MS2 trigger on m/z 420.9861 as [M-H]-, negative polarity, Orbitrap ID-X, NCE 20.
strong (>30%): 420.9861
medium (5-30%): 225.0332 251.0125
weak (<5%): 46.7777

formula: C17H15BrN2O4S
smiles: C1CC(=O)Nc2ccc(S(=O)(=O)NC(=O)Cc3ccc(Br)cc3)cc21
